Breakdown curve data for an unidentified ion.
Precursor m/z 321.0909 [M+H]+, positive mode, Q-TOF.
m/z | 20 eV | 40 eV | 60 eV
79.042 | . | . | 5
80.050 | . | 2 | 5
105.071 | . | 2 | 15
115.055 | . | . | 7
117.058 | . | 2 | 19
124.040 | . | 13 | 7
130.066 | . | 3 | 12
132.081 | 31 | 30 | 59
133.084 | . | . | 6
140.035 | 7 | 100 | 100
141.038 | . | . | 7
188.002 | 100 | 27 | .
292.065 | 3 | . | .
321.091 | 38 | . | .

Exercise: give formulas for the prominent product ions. 188.002 C6H6NO4S+; 132.081 C9H10N+; 130.066 C9H8N+; 124.040 C6H6NO2+; 117.058 C8H7N+; 105.071 C8H9+
Give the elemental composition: C15H16N2O4S
Connectivity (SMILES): Cn1cc(S(=O)(=O)N2CCc3ccccc3C2)cc1C(=O)O
